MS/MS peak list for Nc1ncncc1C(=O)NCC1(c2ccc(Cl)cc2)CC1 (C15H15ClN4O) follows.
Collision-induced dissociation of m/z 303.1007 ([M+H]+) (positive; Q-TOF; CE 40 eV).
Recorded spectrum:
95.0248 (21), 122.0371 (77), 125.0161 (31, C7H6Cl+), 129.0709 (35, C10H9+), 130.0786 (54, C10H10+), 137.0162 (100, C8H6Cl+), 139.0624 (26), 165.0476 (19, C10H10Cl+)
